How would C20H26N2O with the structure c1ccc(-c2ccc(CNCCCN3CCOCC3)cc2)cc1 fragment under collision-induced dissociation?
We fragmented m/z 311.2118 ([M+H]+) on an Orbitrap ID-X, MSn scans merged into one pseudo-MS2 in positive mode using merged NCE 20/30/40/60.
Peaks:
mass/charge | Abundance
100.076 | 6
115.054 | 4
128.062 | 5
128.107 | 17
152.062 | 17
163.054 | 5
164.062 | 4
165.070 | 26
166.078 | 5
167.085 | 100
224.143 | 4
311.212 | 36
